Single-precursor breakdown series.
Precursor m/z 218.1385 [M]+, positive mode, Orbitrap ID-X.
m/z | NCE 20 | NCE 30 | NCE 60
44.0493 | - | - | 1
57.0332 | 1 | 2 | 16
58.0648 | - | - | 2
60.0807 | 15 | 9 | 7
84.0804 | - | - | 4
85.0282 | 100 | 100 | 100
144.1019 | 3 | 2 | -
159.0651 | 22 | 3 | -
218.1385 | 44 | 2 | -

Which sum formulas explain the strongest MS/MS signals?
159.0651 C7H11O4+; 85.0282 C4H5O2+; 60.0807 C3H10N+; 57.0332 C3H5O+
Chemical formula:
C10H20NO4+
Superclass/class:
Fatty Acyls / Fatty acid esters
Assign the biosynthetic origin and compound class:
Fatty acids > Fatty esters > Fatty acyl carnitines
Structure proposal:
CCC(=O)OC(CC(=O)O)C[N+](C)(C)C
What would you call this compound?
Propionyl-L-Carnitine
